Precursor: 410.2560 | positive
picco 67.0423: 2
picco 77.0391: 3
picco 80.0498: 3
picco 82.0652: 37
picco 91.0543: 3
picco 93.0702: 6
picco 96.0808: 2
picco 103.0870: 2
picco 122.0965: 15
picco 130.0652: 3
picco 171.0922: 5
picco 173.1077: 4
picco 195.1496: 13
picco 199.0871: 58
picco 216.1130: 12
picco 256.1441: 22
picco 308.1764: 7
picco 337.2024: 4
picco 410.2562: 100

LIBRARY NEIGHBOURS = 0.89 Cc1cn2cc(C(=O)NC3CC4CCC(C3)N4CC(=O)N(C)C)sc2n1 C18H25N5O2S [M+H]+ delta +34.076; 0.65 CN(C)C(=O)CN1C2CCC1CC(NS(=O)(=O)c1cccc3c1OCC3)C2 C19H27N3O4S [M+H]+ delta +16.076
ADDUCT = [M+H]+
CANDIDATE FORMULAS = C23H31N5O2 (+2.3 ppm), C20H35ClF3N3 (+3.8 ppm), C18H32ClN9 (+4.4 ppm); 39 CHNOPSFCl formulas within 10 ppm
FORMULA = C23H31N5O2
FRAGMENTS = 256.1441 C15H18N3O+; 199.0871 C12H11N2O+; 82.0652 C5H8N+
SMILES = Cc1cc(C)n(-c2ccc(C(=O)NC3CC4CCC(C3)N4CC(=O)N(C)C)cc2)n1
INSTRUMENT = Bruker timsTOF Pro 2
COLLISION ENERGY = stepped 20/40/60 eV
CCS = 219.8
